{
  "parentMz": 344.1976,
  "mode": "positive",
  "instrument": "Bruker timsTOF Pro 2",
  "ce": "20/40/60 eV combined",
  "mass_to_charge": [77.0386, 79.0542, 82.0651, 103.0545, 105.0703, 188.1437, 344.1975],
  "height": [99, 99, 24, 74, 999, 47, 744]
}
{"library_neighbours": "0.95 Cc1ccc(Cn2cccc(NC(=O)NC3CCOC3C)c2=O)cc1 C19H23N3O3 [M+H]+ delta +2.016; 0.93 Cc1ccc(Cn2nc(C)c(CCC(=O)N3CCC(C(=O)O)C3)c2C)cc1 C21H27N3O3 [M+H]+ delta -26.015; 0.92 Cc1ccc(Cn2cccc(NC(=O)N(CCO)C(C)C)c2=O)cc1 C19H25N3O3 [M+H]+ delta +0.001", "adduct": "[M+H]+", "formula": "C19H25N3O3", "fragments": "105.0703 C8H9+, 79.0542 C6H7+, 77.0386 C6H5+", "rdbe": "9", "smiles": "COCc1nocc1C(=O)NC1CCN(Cc2cccc(C)c2)CC1"}
